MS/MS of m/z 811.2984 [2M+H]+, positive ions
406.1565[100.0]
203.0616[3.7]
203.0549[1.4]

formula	C18H23N5O4S
precursor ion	C36H47N10O8S2+
instrument	Bruker timsTOF Pro 2
collision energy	20 eV
ccs	285.9
